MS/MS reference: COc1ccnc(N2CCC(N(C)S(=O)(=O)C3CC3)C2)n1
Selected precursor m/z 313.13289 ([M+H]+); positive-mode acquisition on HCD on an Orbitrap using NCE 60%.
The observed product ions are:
70.06472; 35
107.05960; 11
109.03915; 100
109.07548; 52
110.04706; 33
124.05006; 14
138.06575; 76
139.07364; 52
146.07095; 12
148.05006; 11
150.06580; 20
152.08145; 20
163.07352; 15
164.08162; 29
178.09718; 98
193.10840; 10
